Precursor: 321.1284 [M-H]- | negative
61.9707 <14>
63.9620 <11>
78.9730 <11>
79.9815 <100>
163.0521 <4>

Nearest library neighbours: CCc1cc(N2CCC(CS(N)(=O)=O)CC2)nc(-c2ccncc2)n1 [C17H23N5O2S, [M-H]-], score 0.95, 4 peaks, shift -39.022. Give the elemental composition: C16H22N2O3S. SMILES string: Cc1ccccc1C1CC1C(=O)N1CCCC(S(N)(=O)=O)C1. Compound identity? 1-[2-(2-methylphenyl)cyclopropanecarbonyl]piperidine-3-sulfonamide. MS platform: Bruker timsTOF Pro 2. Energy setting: 40 eV. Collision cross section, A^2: 179.4.
